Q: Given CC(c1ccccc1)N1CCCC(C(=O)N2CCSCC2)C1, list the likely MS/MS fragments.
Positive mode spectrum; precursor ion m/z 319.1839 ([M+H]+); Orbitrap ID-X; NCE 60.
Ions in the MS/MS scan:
56.0492 45 <C3H6N+>;
79.0539 70 <C6H7+>;
84.0804 459 <C5H10N+>;
103.0538 46 <C8H7+>;
104.0525 183 <C4H10NS+>;
105.0695 999 <C8H9+>;
107.0852 26 <C8H11+>;
112.0753 182 <C6H10NO+>;
112.1117 23 <C7H14N+>;
116.0525 26 <C5H10NS+>;
186.0944 42 <C9H16NOS+>;
191.0854 140;
215.1214 43 <C10H19N2OS+>
